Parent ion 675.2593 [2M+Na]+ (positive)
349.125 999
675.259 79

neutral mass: 326.1354
formula: C15H17F3N4O
instrument: Bruker timsTOF Pro 2
collision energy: 20 eV
ccs: 252.6
